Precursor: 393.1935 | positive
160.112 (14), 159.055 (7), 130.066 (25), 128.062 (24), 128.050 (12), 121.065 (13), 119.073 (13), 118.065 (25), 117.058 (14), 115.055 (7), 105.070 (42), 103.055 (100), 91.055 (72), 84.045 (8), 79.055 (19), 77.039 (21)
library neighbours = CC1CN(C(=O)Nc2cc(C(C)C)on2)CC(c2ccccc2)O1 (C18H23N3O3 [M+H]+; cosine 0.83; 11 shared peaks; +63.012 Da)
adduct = [M+H]+
candidate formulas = C15H30ClN6O2P (+1.5 ppm), C22H24N4O3 (+3.5 ppm), C10H24F4N10S (+5.1 ppm), C11H30ClFN8O2S (-5.8 ppm), C17H33N2O4PS (-9.3 ppm); 89 CHNOPSFCl formulas within 10 ppm
formula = C22H24N4O3
groups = urea; benzene ring; morpholine
smiles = CC1CN(C(=O)NCc2nc(Cc3ccccc3)no2)CC(c2ccccc2)O1
instrument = Bruker timsTOF Pro 2
collision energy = 60 eV
ccs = 194.4
